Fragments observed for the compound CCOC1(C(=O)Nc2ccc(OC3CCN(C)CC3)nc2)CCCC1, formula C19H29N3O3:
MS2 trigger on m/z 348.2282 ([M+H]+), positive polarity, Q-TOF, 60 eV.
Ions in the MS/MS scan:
m/z 70.0661 (I 22)
m/z 98.0969 (I 100)
m/z 111.0556 (I 9)
m/z 119.0245 (I 26)
m/z 137.0351 (I 75)
m/z 159.0922 (I 9)
m/z 177.1030 (I 52)
m/z 205.0983 (I 17)
CCS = 202.6
